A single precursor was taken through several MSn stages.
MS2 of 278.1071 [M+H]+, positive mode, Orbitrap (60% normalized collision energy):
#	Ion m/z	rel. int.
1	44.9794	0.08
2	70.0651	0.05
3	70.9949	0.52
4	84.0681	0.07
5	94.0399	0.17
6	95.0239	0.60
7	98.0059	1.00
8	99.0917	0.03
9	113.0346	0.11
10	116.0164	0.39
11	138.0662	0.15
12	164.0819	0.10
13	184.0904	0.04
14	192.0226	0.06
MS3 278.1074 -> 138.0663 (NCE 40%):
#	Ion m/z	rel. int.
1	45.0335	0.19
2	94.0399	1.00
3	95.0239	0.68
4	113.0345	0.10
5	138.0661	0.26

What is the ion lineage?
C12H16N5OS+ -(C6H8N2S)-> C6H8N3O+
1. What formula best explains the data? C12H15N5OS
2. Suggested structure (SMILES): O=C(c1ccn[nH]1)N1CCN(Cc2cscn2)CC1
